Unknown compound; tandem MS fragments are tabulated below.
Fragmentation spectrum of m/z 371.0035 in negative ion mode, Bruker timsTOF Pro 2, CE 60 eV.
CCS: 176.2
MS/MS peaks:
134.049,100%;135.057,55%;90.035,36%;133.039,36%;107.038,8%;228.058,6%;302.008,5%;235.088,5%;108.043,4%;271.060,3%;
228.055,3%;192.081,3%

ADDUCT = [M-H]-
FORMULA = C15H14Cl2N2O3S
SMILES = Cc1cc(Cl)c(C)c(S(=O)(=O)Nc2cccc(C(N)=O)c2)c1Cl
NAME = 3-(2,5-dichloro-3,6-dimethylbenzenesulfonamido)benzamide
